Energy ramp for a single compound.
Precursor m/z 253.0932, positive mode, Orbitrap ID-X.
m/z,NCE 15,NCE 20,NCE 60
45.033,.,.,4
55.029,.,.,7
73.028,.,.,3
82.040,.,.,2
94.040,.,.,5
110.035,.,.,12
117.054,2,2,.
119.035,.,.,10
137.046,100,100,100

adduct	[M+H]+
fragments	137.046 C5H5N4O+, 119.035 C5H3N4+
formula	C10H12N4O4
class	Purine nucleosides / Purine 2-deoxyribonucleosides
name	2'-Deoxyinosine
smiles	O=c1nc[nH]c2c1ncn2C1CC(O)C(CO)O1
